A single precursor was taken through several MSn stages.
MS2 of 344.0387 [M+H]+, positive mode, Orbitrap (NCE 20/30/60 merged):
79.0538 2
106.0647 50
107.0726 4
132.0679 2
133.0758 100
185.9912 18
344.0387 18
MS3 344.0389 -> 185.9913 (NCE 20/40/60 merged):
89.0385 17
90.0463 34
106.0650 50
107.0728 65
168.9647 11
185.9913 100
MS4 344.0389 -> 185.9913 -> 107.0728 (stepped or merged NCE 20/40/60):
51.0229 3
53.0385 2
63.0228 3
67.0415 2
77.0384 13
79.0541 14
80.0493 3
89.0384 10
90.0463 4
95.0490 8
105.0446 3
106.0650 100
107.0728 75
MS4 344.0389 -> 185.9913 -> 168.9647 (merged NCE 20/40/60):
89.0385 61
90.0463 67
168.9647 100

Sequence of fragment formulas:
C16H15BrN3O+ -(C9H6N2O)-> C7H9BrN+ -(Br)-> C7H9N+
C16H15BrN3O+ -(C9H6N2O)-> C7H9BrN+ -(H3N)-> C7H6Br+
Q: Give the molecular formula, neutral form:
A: C16H14BrN3O
Q: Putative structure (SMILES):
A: Cc1cc(Br)ccc1NC(=O)Nc1c[nH]c2ccccc12
